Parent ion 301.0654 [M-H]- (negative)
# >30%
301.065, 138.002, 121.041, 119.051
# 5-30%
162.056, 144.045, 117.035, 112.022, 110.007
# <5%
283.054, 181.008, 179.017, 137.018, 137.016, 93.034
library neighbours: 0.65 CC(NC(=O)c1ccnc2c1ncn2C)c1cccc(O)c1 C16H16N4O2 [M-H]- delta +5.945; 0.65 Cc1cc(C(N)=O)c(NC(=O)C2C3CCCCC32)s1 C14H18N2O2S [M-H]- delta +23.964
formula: C15H14N2O3S
groups: amide, benzene ring, thiophene
smiles: Cc1cc(C(N)=O)c(NC(=O)C2Cc3ccccc3O2)s1
instrument: Bruker timsTOF Pro 2
collision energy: stepped 20/40/60 eV
ccs: 171.0
